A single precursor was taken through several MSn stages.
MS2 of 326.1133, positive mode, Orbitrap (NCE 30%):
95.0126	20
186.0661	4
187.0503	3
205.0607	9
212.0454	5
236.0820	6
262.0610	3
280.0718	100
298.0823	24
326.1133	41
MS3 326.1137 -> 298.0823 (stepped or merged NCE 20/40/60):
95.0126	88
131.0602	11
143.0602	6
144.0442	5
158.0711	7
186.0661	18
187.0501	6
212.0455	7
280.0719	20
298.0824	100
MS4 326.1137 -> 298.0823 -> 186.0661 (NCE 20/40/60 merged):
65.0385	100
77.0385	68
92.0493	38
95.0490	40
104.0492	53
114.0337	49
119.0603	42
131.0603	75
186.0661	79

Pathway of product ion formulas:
C17H16N3O4+ -(C2H4)-> C15H12N3O4+ -(C5H4O3)-> C10H8N3O+
Which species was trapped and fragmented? [M+H]+
Formula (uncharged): C17H15N3O4
Putative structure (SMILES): CCOC(=O)c1cnn(-c2ccccc2)c1NC(=O)c1ccco1
Which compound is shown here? ethyl 5-(2-furoylamino)-1-phenyl-1H-pyrazole-4-carboxylate
